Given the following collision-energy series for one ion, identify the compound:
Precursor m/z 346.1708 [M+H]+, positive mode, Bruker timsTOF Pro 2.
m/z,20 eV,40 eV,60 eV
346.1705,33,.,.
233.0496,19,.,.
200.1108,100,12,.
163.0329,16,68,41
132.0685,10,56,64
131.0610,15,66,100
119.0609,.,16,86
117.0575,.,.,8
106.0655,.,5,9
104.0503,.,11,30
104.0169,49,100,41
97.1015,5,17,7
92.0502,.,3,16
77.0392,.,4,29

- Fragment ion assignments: 233.0496 C10H9N4OS+, 200.1108 C10H18NOS+, 104.0503 C7H6N+, 104.0169 C3H6NOS+, 97.1015 C7H13+, 92.0502 C6H6N+, 77.0392 C6H5+
- Formula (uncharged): C17H23N5OS
- Annotation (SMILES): CC1CCC(NC(=O)CSCc2nnnn2-c2ccccc2)CC1
- Compound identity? N-(4-methylcyclohexyl)-2-{[(1-phenyl-1H-1,2,3,4-tetrazol-5-yl)methyl]sulfanyl}acetamide
